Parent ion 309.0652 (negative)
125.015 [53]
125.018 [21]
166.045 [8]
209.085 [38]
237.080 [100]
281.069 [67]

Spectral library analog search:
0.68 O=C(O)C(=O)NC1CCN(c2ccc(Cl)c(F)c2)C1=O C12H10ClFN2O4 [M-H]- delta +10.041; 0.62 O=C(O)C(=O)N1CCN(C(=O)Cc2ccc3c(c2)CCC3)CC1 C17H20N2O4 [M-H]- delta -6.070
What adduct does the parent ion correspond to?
[M-H]-
Formula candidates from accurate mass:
C14H21Cl2FS (-0.1 ppm), C14H15ClN2O4 (+1.4 ppm), C11H17F2N2O2PS (+2.7 ppm), C11H12FN6O2P (-6.0 ppm); 66 CHNOPSFCl formulas within 10 ppm
Formula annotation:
C14H15ClN2O4
Parent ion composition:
C14H14ClN2O4-
Major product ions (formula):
281.069 C13H14ClN2O3-, 237.080 C12H14ClN2O-, 209.085 C11H14ClN2-
What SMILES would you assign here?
Cc1cccc(C(=O)N2CCN(C(=O)C(=O)O)CC2)c1Cl
Which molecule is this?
2-[4-(2-chloro-3-methylbenzoyl)piperazin-1-yl]-2-oxoacetic acid
Instrument:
Bruker timsTOF Pro 2
CE:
20 eV
Collision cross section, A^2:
178.5
